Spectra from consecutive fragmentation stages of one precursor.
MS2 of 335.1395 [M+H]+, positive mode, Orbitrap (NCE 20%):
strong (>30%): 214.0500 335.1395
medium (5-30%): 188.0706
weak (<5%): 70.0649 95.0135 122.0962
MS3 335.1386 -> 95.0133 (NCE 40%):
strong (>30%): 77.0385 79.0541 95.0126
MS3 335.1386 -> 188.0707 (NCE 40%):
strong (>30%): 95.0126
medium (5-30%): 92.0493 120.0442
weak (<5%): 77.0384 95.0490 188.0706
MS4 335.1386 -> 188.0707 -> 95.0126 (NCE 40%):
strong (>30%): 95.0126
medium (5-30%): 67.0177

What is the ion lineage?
C20H19N2O3+ -(C15H16N2O)-> C5H3O2+
C20H19N2O3+ -(C9H9NO)-> C11H10NO2+ -(C6H7N)-> C5H3O2+
FORMULA: C20H18N2O3
SMILES: Cc1cc(C)cc(NC(=O)c2ccc(NC(=O)c3ccco3)cc2)c1
